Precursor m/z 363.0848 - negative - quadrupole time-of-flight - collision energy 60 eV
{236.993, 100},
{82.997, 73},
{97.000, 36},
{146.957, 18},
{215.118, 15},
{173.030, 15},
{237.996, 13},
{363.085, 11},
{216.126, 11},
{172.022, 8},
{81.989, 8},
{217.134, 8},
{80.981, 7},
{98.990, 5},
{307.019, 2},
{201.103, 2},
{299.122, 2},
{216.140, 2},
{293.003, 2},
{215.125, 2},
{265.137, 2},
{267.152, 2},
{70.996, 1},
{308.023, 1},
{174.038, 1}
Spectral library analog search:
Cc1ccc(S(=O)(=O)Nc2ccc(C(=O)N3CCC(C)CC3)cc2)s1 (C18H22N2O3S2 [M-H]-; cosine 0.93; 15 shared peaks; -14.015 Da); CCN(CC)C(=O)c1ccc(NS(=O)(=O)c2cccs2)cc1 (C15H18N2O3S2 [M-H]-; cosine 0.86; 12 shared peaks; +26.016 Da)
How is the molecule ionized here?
[M-H]-
Anyone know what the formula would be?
C17H20N2O3S2
Precursor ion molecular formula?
C17H19N2O3S2-
Peak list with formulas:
236.993 C10H7NO2S2-; 146.957 C4H3O2S2-; 82.997 C4H3S-
Which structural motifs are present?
amide; aniline nitrogen; sulfonamide; benzene ring; piperidine; thiophene
Connectivity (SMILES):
CC1CCCN(C(=O)c2ccc(NS(=O)(=O)c3cccs3)cc2)C1
